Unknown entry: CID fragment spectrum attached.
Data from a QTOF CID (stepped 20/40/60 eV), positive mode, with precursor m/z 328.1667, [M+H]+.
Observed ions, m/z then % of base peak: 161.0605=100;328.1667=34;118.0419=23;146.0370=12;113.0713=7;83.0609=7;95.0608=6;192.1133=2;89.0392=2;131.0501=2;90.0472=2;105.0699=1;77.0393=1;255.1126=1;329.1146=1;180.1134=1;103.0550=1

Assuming [M+H]+, subtracting the adduct gives 328.1667 - 1.0073 = 327.1594 Da for the neutral.
Exam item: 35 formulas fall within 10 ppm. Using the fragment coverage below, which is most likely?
C15H22FN3O4 0.0 ppm, 99%
C11H21N9OS +1.4 ppm, 99%
C18H21N3O3 +3.5 ppm, 99%
Fragment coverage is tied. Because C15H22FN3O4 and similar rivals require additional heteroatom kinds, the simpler C18H21N3O3 is chosen (+3.5 ppm; RDBE 10).
Which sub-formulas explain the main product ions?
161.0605 C10H9O2+, loss of C8H13N3O
118.0419 C6H4N3+, loss of C12H18O3
113.0713 C5H9N2O+, loss of C13H13NO2
95.0608 C5H7N2+, loss of C13H15NO3
83.0609 C4H7N2+, loss of C14H15NO3
The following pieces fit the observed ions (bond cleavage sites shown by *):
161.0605 *Cc1cc2cc(OC)ccc2o1
113.0713 *OC(*)c1ccnn1C
95.0608 *C(*)c1ccnn1C
83.0609 *c1ccnn1C
Assigned: (2S,3S)-N-[(5-methoxy-1-benzofuran-2-yl)methyl]-2-(1-methyl-1H-pyrazol-5-yl)oxolan-3-amine / C18H21N3O3 / COc1ccc2oc(CNC3CCOC3c3ccnn3C)cc2c1
